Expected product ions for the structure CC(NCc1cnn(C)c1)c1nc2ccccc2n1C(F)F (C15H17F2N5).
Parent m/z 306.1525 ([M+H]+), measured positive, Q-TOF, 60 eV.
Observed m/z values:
LARGE (> 30 %) at m/z 95.061.
MEDIUM (5–30 %) at m/z 119.061.
SMALL (≤ 5 %) at m/z 92.050,145.076,169.057.
CCS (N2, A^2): 164.4
